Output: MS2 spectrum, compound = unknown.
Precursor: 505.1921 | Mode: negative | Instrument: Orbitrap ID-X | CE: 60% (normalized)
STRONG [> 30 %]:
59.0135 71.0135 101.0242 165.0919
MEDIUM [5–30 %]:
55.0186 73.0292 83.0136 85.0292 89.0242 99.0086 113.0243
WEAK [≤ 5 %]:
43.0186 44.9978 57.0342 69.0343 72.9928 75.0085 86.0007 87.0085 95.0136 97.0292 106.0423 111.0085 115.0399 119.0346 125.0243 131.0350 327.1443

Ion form [M+HCOO]-; neutral M computed as 505.1921 - 44.9982 = 460.1939.
5 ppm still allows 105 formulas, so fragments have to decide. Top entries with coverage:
C19H34F2O8S -0.8 ppm, 100%
C21H32O11 -1.2 ppm, 100%
C18H24N10O5 +1.7 ppm, 100%
Parsimony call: C21H32O11 (-1.2 ppm, RDBE 6) beats C18H24N10O5, which covers the fragments equally but needs more heteroatom kinds.
Sub-formulas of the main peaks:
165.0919 C10H13O2-, loss of C12H20O11
113.0243 C5H5O3-, loss of C17H28O10; hexuronic-acid or hexose ring fragment
101.0242 C4H5O3-, loss of C18H28O10
89.0242 C3H5O3-, loss of C19H28O10
85.0292 C4H5O2-, loss of C18H28O11
83.0136 C4H3O2-, loss of C18H30O11
73.0292 C3H5O2-, loss of C19H28O11
71.0135 C3H3O2-, loss of C19H30O11
59.0135 C2H3O2-, loss of C20H30O11; acetate or sugar cross-ring ion
Substructure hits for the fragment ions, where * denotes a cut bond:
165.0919 *OC(C)CCc1ccc(O)cc1
101.0242 *C1OCC(*)(O)C1O
73.0292 *CC(*)(O)CO
71.0135 *CC(*)(O)CO
The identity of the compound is CC(CCc1ccc(O)cc1)OC1OC(COC2OCC(O)(CO)C2O)C(O)C(O)C1O, formula C21H32O11.
Name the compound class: Fatty acyl glycosides
Typical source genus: Betula
